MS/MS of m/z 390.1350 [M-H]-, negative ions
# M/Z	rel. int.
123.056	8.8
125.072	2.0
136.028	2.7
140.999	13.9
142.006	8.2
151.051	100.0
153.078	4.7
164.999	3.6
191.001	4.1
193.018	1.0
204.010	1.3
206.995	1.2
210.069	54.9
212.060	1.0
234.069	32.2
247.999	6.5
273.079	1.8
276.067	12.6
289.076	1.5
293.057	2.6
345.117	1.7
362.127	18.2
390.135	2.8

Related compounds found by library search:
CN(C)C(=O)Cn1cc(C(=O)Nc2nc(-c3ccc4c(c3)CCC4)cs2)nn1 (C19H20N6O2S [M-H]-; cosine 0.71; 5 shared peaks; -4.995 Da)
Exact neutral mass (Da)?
391.1411
Deduce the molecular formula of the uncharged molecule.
C18H22ClN5O3
Formula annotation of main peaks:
210.069 C11H13ClNO-, 153.078 C6H9N4O-, 142.006 C6H5ClNO-
Anyone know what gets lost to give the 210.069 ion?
C7H8N4O2
Which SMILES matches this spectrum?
CN(C)C(=O)Cn1cc(C(=O)Nc2cc(Cl)ccc2OCC2CCC2)nn1
Which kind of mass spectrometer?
Bruker timsTOF Pro 2
Collision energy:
20 eV
Collision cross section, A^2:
198.6
